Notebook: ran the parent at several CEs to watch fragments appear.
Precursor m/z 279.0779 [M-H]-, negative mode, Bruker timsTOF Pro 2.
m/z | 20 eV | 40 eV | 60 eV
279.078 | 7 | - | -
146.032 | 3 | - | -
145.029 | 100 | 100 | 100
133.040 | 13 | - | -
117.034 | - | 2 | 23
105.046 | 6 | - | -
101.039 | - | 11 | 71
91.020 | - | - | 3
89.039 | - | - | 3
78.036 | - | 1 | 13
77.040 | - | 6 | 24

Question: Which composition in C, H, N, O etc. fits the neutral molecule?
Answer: C16H12N2O3
Question: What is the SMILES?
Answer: c1ccc2c(=O)cc(C(=O)NCc3ccncc3)oc2c1
